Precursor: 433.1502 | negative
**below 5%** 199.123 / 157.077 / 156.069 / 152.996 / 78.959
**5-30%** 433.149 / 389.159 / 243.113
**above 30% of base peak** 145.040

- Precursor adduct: [M-H]-
- Formula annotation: C23H22N4O5
- Deduce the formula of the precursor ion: C23H21N4O5-
- Interpreted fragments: 389.159 C22H21N4O3-; 243.113 C14H15N2O2-; 145.040 C8H5N2O-
- Mass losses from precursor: CO2 (carbon dioxide) to 389.159
- Write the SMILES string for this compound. c12ccccc1N1C(=O)C(C)(C)NC1C2(O)CC(C(=O)O)n1cnc2ccccc2c1=O
- Proposed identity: Tryptoquivaline Q
- Instrument: Orbitrap ID-X
- Energy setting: NCE 20/30/60 merged
